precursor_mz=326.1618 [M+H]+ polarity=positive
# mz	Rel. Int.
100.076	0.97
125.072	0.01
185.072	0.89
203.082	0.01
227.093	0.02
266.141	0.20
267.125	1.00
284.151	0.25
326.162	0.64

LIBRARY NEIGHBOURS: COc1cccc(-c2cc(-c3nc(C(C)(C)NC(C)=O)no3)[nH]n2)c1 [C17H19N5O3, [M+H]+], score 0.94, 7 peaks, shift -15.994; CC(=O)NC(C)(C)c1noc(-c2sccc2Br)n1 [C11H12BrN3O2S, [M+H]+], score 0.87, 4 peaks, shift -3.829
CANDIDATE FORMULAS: C17H19N5O2 (+2.0 ppm), C12H20ClN9 (+4.6 ppm), C14H25F2NO3S (+6.8 ppm); 31 CHNOPSFCl formulas within 10 ppm
FORMULA: C17H19N5O2
FRAGMENTS: 284.151 C15H18N5O+; 267.125 C15H15N4O+; 266.141 C15H16N5+; 100.076 C5H10NO+
NEUTRAL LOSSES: C2H2O (ketene) to 284.151
SMILES: CC(C)(NC(C)=O)c1noc(-c2[nH]nc(-c3ccccc3)c2C)n1
INSTRUMENT: Bruker timsTOF Pro 2
COLLISION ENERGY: 20 eV
CCS: 182.2
